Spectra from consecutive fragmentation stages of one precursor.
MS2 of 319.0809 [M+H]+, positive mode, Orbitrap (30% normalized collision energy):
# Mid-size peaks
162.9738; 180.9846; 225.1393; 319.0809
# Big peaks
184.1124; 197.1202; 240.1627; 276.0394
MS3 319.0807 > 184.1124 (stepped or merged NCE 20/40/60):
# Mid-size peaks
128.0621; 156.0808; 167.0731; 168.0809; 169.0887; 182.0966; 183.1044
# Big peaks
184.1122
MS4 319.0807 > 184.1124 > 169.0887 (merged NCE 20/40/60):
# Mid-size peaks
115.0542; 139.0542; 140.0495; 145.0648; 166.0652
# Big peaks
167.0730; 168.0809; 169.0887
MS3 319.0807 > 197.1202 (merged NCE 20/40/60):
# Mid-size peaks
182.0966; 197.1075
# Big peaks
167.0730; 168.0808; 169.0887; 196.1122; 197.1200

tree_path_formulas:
C16H20BrN2+ -(C3H6BrN)-> C13H14N+ -(CH3)-> C12H11N+
C16H20BrN2+ -(C2H5BrN)-> C14H15N+
Which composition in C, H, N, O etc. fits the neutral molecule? C16H19BrN2. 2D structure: CCN1CCn2c3c(c4cc(Br)ccc42)CCCC31. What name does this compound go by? Antidepressant agent 1.
